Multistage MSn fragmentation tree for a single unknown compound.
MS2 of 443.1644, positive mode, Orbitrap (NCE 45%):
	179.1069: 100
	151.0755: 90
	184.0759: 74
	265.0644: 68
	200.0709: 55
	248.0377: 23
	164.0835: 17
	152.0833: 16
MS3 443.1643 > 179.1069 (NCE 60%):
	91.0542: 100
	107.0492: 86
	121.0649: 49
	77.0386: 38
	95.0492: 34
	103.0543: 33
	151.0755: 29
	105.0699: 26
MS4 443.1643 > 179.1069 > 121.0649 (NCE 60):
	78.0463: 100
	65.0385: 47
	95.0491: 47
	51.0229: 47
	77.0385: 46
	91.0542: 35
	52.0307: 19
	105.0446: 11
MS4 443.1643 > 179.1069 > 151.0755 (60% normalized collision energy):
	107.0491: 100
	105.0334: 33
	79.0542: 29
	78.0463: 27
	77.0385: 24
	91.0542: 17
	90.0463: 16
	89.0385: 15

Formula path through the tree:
C23H27N2O5S+ -(C12H12N2O3S)-> C11H15O2+ -(C3H6O)-> C8H9O+
C23H27N2O5S+ -(C12H12N2O3S)-> C11H15O2+ -(C2H4)-> C9H11O2+
adduct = [M+H]+
formula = C23H26N2O5S
smiles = COc1ccc(CC(C)NS(=O)(=O)c2cc3c4c(c2)c(C)cc(=O)n4CC3)cc1OC
